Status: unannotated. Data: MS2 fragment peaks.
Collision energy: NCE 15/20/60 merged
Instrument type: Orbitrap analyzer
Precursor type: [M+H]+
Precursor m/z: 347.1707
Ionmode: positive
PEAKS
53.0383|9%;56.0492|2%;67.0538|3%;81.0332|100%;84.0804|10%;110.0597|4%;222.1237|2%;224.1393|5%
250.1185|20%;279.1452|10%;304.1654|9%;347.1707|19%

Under [M+H]+, neutral M equals 347.1707 - 1.0073 = 346.1634 Da.
Even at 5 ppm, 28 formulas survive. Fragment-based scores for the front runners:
C12H23ClN8O2 +0.5 ppm, 100%
C11H23N8O3P +1.0 ppm, 100%
C17H22N4O4 -2.0 ppm, 100%
Tie-break: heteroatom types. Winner C17H22N4O4 (-2.0 ppm, RDBE 9); runner-up C12H23ClN8O2 needs more element kinds.
How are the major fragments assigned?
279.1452 C13H19N4O3+, loss of C4H4O
250.1185 C12H16N3O3+, loss of C5H7NO
224.1393 C11H18N3O2+, loss of C6H5NO2
110.0597 C6H8NO+, loss of C11H15N3O3
84.0804 C5H10N+, loss of C12H13N3O4; tetrahydropyridinium (piperidine type)
81.0332 C5H5O+, loss of C12H18N4O3
53.0383 C4H5+, loss of C13H18N4O4
Final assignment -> 3-[(3-CYCLOPROPYL-1,2,4-OXADIAZOL-5-YL)METHOXY]-N-[(FURAN-2-YL)METHYL]PIPERIDINE-1-CARBOXAMIDE, C17H22N4O4, O=C(NCc1ccco1)N1CCCC(OCc2nc(C3CC3)no2)C1
